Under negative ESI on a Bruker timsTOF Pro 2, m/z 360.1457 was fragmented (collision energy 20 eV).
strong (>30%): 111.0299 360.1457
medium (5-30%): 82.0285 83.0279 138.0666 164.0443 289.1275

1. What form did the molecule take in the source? [M-H]-
2. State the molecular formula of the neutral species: C20H19N5O2
3. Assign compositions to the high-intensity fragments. 138.0666 C6H8N3O-; 111.0299 C3H3N4O-; 82.0285 C4H4NO-
4. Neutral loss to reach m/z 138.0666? C14H10N2O
5. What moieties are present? amide, benzene ring
6. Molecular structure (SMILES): NC(=O)c1cn(C2CN(C(=O)C(c3ccccc3)c3ccccc3)C2)nn1
